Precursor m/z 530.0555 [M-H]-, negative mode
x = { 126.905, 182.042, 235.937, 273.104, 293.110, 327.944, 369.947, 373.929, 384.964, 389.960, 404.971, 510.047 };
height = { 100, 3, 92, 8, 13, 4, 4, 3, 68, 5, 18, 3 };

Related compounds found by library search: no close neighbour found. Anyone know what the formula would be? C21H21F3IN3O2. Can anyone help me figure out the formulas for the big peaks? 373.929 C13H4F3INO-; 327.944 C12H5F2IN-; 235.937 C6H4FIN-; 182.042 C9H6F2NO-; 126.905 I-. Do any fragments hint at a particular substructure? 126.905 = iodide. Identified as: Cobimetinib. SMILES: c1cc(I)cc(F)c1Nc1c(C(=O)N2CC(O)(C3CCCCN3)C2)ccc(F)c1F. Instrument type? Orbitrap ID-X. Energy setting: NCE 30.
